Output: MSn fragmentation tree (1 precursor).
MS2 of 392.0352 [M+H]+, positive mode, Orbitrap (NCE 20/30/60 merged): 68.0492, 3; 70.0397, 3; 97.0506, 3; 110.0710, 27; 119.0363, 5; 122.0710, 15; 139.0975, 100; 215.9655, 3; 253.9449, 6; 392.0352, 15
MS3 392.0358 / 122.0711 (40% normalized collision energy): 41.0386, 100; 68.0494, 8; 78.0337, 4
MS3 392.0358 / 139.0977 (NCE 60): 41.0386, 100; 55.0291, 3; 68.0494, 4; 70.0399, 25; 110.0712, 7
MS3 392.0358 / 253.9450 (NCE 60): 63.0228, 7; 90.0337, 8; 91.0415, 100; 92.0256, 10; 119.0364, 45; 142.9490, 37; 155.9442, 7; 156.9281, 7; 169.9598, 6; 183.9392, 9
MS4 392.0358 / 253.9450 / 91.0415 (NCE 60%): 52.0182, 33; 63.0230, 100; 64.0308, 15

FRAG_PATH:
C15H15BrN5O3+, minus C9H7BrN2O3 gives C6H8N3+
C15H15BrN5O3+, minus C9H4BrNO3 gives C6H11N4+
C15H15BrN5O3+, minus C6H10N4 gives C9H5BrNO3+
Determine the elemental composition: C15H14BrN5O3. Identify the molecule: 7-bromo-N-[(4-cyclopropyl-4H-1,2,4-triazol-3-yl)methyl]-3-oxo-3,4-dihydro-2H-1,4-benzoxazine-5-carboxamide. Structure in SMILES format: O=C1COc2cc(Br)cc(C(=O)NCc3nncn3C3CC3)c2N1.
